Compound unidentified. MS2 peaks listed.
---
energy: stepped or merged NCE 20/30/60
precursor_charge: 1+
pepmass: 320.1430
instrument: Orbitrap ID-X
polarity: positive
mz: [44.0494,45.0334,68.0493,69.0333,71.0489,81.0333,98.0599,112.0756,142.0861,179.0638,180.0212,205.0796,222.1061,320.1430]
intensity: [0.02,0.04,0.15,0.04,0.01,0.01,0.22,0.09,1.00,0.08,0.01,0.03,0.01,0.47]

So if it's [M+H]+, the molecule itself is 320.1430 - 1.0073 = 319.1357 Da.
Against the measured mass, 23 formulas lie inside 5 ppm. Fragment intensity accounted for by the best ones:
C16H21N3O2S +0.9 ppm, 99%
C15H23ClFNO3 +2.1 ppm, 99%
C13H22FN3O3S -2.7 ppm, 98%
C13H19F2N3O4 +4.3 ppm, 94%
Fragment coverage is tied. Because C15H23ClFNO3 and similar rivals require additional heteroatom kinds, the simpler C16H21N3O2S is chosen (+0.9 ppm; RDBE 8).
Candidate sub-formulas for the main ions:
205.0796 C11H13N2S+, loss of C5H9NO2
179.0638 C9H11N2S+, loss of C7H11NO2
142.0861 C7H12NO2+, loss of C9H10N2S
112.0756 C6H10NO+, loss of C10H12N2OS
98.0599 C5H8NO+, loss of C11H14N2OS
69.0333 C4H5O+, loss of C12H17N3OS
68.0493 C4H6N+, loss of C12H16N2O2S
45.0334 C2H5O+, loss of C14H17N3OS
Structural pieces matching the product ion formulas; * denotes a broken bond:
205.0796 *CCn1nc(C)c(-c2cccs2)c1C
179.0638 *n1nc(C)c(-c2cccs2)c1C
142.0861 *CCNC(=O)C1CCOC1
69.0333 *C1CCOC1
These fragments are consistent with N-{2-[3,5-dimethyl-4-(thiophen-2-yl)-1H-pyrazol-1-yl]ethyl}oxolane-3-carboxamide, C16H21N3O2S (C1COCC1C(=O)NCCn1nc(C)c(-c2cccs2)c1C).
Heads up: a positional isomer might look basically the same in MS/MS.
